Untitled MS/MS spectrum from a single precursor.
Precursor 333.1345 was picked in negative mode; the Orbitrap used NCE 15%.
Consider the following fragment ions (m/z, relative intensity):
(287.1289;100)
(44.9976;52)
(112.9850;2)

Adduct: [M+HCOO]-
Precursor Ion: C18H21O6-
Neutral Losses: CH2O2 (formic acid from the adduct) to 287.1289
Formula: C17H20O4
Groups: phenol, alcohol, methoxy, benzene ring
Name: (R)-3-(3-(3,4-DIMETHOXYPHENYL)-1-HYDROXYPROPYL)PHENOL
Smiles: COc1ccc(CCC(O)c2cccc(O)c2)cc1OC
